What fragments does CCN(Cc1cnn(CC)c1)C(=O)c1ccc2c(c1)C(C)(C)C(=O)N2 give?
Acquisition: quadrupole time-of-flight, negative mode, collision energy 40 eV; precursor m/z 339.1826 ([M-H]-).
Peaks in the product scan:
1) 339.1841 | 72
2) 324.1592 | 46
3) 323.1511 | 18
4) 309.1358 | 22
5) 229.0979 | 26
6) 215.0831 | 51
7) 187.0630 | 18
8) 159.0689 | 100
9) 145.0541 | 5
10) 144.0449 | 4
